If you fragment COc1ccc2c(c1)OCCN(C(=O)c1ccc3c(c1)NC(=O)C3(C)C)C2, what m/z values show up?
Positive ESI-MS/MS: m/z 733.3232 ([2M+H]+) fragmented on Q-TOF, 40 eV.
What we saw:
strong (>30%): 367.164 [C21H23N2O4+]
medium (5-30%): 188.071 [C11H10NO2+] 231.114 [C13H15N2O2+]
weak (<5%): 188.063
CCS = 254.7
